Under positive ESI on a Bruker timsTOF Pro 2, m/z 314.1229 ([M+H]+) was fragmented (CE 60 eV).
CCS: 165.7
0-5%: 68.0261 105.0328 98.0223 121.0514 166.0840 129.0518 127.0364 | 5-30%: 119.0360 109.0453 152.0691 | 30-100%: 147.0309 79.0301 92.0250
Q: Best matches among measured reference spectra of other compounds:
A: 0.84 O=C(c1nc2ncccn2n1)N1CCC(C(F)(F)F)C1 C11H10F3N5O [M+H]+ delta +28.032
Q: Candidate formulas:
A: C13H14F3N5O (+1.8 ppm), C15H15N5O3 (-6.0 ppm), C10H15N7O5 (+6.9 ppm), C12H24FNO3S2 (-8.1 ppm), C8H21ClN7O2P (-8.5 ppm); 37 CHNOPSFCl formulas within 10 ppm
Q: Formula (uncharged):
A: C13H14F3N5O
Q: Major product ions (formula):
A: 166.0840 C7H11F3N+, 152.0691 C6H9F3N+, 147.0309 C6H3N4O+, 121.0514 C5H5N4+, 105.0328 C7H5O+, 98.0223 C2H3F3N+
Q: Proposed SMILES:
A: O=C(c1nc2ncccn2n1)N1CCCCCC1C(F)(F)F
